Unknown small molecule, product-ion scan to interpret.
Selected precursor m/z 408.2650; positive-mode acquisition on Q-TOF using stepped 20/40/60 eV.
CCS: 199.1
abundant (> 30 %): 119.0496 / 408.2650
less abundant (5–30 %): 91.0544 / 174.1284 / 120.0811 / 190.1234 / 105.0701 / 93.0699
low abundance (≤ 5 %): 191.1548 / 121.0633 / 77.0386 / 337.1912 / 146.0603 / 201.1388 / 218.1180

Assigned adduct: [M+H]+. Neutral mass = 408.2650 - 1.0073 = 407.2577 Da.
At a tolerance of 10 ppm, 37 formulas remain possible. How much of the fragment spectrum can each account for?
C25H33N3O2 +1.1 ppm, 100%
C22H34FN3O3 -1.7 ppm, 99%
C20H34ClN7 +3.2 ppm, 100%
C18H30FN9O +4.9 ppm, 100%
C22H37N3O2S -7.2 ppm, 99%
Coverage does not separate C25H33N3O2 from C20H34ClN7; the formula is C25H33N3O2 (+1.1 ppm, RDBE 11).
Product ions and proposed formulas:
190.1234 C12H16NO+, loss of C13H18N2O
174.1284 C12H16N+, loss of C13H18N2O2
120.0811 C8H10N+, loss of C17H24N2O2
119.0496 C8H7O+, loss of C17H27N3O
105.0701 C8H9+, loss of C17H25N3O2
93.0699 C7H9+, loss of C18H25N3O2
91.0544 C7H7+, loss of C18H27N3O2; benzyl/tropylium
Fragment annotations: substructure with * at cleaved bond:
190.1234 *C(NC(=O)c1cccc(C)c1)C(C)C
174.1284 *Cc1ccccc1CN1CCCC1
120.0811 *Cc1ccccc1CN*
119.0496 *C(=O)c1cccc(C)c1
Answer: C25H33N3O2, Cc1cccc(C(=O)NC(C(=O)NCc2ccccc2CN2CCCC2)C(C)C)c1
